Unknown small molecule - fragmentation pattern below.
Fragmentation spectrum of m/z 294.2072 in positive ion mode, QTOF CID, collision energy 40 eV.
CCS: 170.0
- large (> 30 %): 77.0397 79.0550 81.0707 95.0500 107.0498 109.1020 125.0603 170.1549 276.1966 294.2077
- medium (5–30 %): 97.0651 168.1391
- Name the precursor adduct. [M+H]+
- MONOISOTOPIC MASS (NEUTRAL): 293.1991
- Which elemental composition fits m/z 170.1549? C10H20NO+
- Name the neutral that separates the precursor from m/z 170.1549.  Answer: C7H8O2
- Neutral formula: C17H27NO3
- Please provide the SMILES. O=C(C1CC12CCOC2)N1CCOC2(CCCCCC2)C1
